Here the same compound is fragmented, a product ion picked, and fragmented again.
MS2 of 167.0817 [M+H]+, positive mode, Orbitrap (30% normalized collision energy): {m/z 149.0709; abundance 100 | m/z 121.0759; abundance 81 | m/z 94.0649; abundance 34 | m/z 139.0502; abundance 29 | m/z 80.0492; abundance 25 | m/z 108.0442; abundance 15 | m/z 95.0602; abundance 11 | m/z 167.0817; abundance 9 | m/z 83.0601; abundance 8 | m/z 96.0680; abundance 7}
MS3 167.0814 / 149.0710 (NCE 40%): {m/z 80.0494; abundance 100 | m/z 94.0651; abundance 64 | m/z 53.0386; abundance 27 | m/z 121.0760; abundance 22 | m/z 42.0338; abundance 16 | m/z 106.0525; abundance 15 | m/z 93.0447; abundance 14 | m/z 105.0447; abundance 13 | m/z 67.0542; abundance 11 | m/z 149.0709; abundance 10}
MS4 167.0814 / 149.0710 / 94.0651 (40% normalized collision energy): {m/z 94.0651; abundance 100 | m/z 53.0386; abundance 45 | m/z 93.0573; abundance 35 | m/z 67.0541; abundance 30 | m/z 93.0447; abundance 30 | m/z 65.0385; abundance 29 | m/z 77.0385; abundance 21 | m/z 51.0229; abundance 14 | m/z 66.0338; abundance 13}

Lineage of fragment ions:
C8H11N2O2+, minus H2O gives C8H9N2O+, minus C2HNO gives C6H8N+
- what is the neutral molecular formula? C8H10N2O2
- Which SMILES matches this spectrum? C1CC1c1nn(C)cc1C(=O)O
- Structure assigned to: 3-cyclopropyl-1-methyl-1H-pyrazole-4-carboxylic acid
